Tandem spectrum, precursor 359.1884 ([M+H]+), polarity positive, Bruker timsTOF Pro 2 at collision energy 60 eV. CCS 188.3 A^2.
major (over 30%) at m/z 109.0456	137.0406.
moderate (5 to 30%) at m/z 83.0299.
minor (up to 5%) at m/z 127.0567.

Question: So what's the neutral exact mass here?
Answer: 358.1805
Question: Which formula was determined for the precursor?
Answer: C19H24FN4O2+
Question: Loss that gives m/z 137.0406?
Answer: C11H18N4O
Question: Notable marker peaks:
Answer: 109.0456 = fluorobenzyl
Question: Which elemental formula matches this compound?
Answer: C19H23FN4O2
Question: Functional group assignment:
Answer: amide, methoxy, benzene ring, pyrrolidine, aryl fluoride
Question: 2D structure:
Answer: COCc1n[nH]c(C2CN(C(=O)c3ccc(F)c(C)c3)CC2C2CC2)n1
Question: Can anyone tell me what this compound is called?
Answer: 5-[(3R,4R)-4-cyclopropyl-1-(4-fluoro-3-methylbenzoyl)pyrrolidin-3-yl]-3-(methoxymethyl)-1H-1,2,4-triazole
